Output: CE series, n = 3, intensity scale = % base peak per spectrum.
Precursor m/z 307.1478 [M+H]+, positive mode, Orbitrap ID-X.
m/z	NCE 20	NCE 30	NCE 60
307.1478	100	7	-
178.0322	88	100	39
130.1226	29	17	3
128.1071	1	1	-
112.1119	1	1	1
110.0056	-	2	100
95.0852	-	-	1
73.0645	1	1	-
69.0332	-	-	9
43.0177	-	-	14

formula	C16H22N2O2S
smiles	Cc1oc(-c2cccs2)nc1CN1CCCC(CCO)C1
